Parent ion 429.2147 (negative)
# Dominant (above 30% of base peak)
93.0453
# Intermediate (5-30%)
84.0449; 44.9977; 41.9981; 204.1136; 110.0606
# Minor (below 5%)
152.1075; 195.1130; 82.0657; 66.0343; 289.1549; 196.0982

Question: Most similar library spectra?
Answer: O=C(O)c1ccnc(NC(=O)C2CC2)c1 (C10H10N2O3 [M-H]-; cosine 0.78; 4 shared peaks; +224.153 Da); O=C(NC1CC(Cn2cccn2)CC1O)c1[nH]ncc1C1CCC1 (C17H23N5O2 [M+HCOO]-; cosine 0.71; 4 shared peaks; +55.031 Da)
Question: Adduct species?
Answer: [M+HCOO]-
Question: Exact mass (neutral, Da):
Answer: 384.2161
Question: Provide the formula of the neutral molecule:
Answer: C21H28N4O3
Question: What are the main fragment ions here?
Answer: 204.1136 C11H14N3O-, 110.0606 C6H8NO-, 93.0453 C5H5N2-, 84.0449 C4H6NO-, 41.9981 CNO-
Question: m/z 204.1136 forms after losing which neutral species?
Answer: C11H15NO4
Question: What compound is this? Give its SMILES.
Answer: O=C(Nc1ccccn1)C1CCN(C(=O)C2CCN(C(=O)C3CC3)CC2)CC1
Question: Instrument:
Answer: Orbitrap ID-X
Question: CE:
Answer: 60% (normalized)
